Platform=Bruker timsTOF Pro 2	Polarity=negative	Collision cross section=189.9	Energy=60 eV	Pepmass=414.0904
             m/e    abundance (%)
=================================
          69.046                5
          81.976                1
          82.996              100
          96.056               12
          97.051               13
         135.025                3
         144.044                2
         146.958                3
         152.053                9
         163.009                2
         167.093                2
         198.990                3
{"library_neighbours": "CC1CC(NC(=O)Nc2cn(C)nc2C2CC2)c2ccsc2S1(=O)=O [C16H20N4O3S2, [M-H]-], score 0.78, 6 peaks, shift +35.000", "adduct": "[M+HCOO]-", "neutral_mass": "369.0929", "candidate_formulas": "C14H19N5O3S2 (-2.0 ppm), C11H20ClF4N3O2S (+5.7 ppm), C15H17FN3O5P (+8.7 ppm); 129 CHNOPSFCl formulas within 10 ppm", "formula": "C14H19N5O3S2", "rdbe": "8", "smiles": "CCn1ncnc1CNC(=O)NC1CC(C)S(=O)(=O)c2sccc21"}
